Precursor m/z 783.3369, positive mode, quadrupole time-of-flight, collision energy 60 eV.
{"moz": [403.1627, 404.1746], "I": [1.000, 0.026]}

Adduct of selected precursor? [2M+Na]+
Formula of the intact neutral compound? C22H24N2O4
Which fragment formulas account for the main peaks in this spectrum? 403.1627 C22H24N2NaO4+
Hydrogen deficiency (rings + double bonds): 12
